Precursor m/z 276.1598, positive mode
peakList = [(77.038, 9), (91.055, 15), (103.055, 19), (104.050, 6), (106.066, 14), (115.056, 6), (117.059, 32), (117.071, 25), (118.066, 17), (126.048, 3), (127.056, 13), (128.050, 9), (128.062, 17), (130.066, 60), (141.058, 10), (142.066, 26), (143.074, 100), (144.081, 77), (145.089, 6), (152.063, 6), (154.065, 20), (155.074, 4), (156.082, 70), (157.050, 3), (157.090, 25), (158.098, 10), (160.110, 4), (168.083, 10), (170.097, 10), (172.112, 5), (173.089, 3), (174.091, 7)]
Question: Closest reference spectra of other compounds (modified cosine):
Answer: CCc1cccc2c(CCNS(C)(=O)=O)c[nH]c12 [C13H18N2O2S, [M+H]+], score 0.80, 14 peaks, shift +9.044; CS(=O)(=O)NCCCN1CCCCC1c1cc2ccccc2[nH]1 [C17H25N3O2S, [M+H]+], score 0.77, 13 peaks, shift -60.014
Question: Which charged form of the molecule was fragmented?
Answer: [M+H]+
Question: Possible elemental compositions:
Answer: C9H21N7OS (-1.1 ppm), C16H21NO3 (+1.4 ppm), C14H23F2NS (+2.2 ppm), C11H22ClN5O (+4.5 ppm), C10H22N5O2P (+5.1 ppm); 9 CHNOPSFCl formulas within 10 ppm
Question: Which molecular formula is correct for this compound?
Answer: C16H21NO3
Question: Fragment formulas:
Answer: 157.090 C11H11N+; 156.082 C11H10N+; 144.081 C10H10N+; 143.074 C10H9N+; 142.066 C10H8N+; 130.066 C9H8N+; 117.071 C9H9+; 117.059 C8H7N+
Question: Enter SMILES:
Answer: CCOCC(=O)N1CC2(CCOCC2)c2ccccc21
Question: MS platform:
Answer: Bruker timsTOF Pro 2
Question: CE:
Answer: 60 eV
Question: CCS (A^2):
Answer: 165.1
